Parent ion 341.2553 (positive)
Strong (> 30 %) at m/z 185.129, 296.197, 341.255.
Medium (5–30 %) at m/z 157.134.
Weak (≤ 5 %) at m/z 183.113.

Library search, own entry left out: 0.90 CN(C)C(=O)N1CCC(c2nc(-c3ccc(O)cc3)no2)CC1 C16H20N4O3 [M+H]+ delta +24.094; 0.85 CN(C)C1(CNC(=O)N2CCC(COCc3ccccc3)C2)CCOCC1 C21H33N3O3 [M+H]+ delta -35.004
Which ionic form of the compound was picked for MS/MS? [M+H]+
Molecular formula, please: C17H32N4O3
Which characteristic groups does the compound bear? tertiary amine; urea; morpholine; pyrrolidine
Give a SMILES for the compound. CN(C)C1(CNC(=O)N2CCC(N3CCOCC3)C2)CCOCC1
Identified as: N-{[4-(dimethylamino)oxan-4-yl]methyl}-3-(morpholin-4-yl)pyrrolidine-1-carboxamide
MS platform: Bruker timsTOF Pro 2
Which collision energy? 20 eV
CCS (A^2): 188.4
